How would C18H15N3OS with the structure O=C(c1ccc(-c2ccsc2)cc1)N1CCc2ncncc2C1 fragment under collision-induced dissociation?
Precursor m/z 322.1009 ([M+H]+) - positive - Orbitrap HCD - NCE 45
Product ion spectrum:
+++, 30-100%: 187.0209
++, 5-30%: 107.0599	162.0659
+, 0-5%: 159.0259	115.0539	119.0600	134.0709
